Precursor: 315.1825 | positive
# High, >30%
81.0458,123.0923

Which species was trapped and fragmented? [M+H]+. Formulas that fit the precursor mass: C17H22N4O2 (+3.0 ppm), C12H28FN2O4P (-5.9 ppm), C12H22F4N4O (+7.2 ppm); 28 CHNOPSFCl formulas within 10 ppm. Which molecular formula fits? C17H22N4O2. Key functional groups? methoxy; benzene ring; pyrazole. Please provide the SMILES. C(Nc1nc2cc(CCOC)ccc2o1)c1cnn(C(C)C)c1. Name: 5-(2-methoxyethyl)-N-{[1-(propan-2-yl)-1H-pyrazol-4-yl]methyl}-1,3-benzoxazol-2-amine. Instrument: Bruker timsTOF Pro 2. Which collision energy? 40 eV. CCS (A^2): 180.1.
